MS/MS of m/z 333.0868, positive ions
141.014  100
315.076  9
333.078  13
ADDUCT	[M+H]+
FORMULA	C17H14F2N2OS
SMILES	CC1CCc2sc(NC(=O)c3c(F)cccc3F)c(C#N)c2C1
NAME	N-(3-cyano-5-methyl-4,5,6,7-tetrahydro-1-benzothiophen-2-yl)-2,6-difluorobenzamide
INSTRUMENT	Orbitrap ID-X
COLLISION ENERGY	30% (normalized)
